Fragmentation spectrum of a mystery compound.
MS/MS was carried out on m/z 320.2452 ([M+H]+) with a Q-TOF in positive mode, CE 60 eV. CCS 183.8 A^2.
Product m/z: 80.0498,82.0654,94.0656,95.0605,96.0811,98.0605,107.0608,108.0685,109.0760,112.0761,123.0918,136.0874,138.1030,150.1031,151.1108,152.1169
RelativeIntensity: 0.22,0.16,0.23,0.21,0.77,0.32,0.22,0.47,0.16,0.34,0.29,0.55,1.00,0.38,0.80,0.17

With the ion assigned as [M+H]+, the free molecule has mass 320.2452 - 1.0073 = 319.2379.
The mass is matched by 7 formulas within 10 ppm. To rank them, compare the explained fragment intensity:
C17H29N5O +2.2 ppm, 100%
C14H30FN5O2 -1.3 ppm, 33%
C15H34N3O2P -2.9 ppm, 33%
C14H33N5OS -8.3 ppm, 25%
C17H37NS2 +3.7 ppm, 0%
Final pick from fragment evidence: C17H29N5O, at +2.2 ppm, RDBE 6.
Here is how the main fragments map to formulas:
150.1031 C8H12N3+, loss of C9H18N2O
138.1030 C7H12N3+, loss of C10H18N2O
136.0874 C7H10N3+, loss of C10H20N2O
112.0761 C6H10NO+, loss of C11H20N4
108.0685 C6H8N2+, loss of C11H22N3O
98.0605 C5H8NO+, loss of C12H22N4
96.0811 C6H10N+, loss of C11H20N4O
Suggested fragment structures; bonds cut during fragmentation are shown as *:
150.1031 *Cc1cc(C)nc(N(C)C)n1
138.1030 *c1cc(C)nc(N(C)C)n1
136.0874 *c1cc(C)nc(N(C)C)n1
108.0685 *Cc1cc(C)nc(*)n1
All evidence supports C17H29N5O with the connectivity Cc1cc(CN2CCC(C(=O)NC(C)C)CC2)nc(N(C)C)n1.
